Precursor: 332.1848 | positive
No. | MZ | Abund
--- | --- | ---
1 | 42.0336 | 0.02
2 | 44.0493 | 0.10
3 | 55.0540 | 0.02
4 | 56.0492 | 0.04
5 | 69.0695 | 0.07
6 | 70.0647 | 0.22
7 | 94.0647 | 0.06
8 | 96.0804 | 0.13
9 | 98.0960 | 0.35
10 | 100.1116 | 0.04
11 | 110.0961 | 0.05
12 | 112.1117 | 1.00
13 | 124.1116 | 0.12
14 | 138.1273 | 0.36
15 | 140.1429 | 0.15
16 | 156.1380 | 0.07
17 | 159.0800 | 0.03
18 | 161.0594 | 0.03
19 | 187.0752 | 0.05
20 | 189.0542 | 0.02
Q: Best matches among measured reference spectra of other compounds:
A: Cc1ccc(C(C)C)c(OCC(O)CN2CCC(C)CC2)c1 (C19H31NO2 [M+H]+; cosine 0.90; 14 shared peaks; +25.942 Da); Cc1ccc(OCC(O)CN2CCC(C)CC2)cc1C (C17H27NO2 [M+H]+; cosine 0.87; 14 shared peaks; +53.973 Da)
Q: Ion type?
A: [M+H]+
Q: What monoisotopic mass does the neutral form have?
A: 331.1784
Q: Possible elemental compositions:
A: C9H23F2N7O4 (-1.3 ppm), C19H25NO4 (-2.5 ppm), C9H27Cl2N9 (+2.6 ppm), C10H24F3N7S (+2.8 ppm); 14 CHNOPSFCl formulas within 5 ppm
Q: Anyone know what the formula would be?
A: C19H25NO4
Q: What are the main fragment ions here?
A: 140.1429 C9H18N+; 138.1273 C9H16N+; 124.1116 C8H14N+; 112.1117 C7H14N+; 98.0960 C6H12N+; 96.0804 C6H10N+; 70.0647 C4H8N+; 44.0493 C2H6N+
Q: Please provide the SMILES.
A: Cc1cc(=O)oc2cc(OCC(O)CN3CCC(C)CC3)ccc12
Q: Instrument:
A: Orbitrap ID-X
Q: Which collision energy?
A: NCE 60%
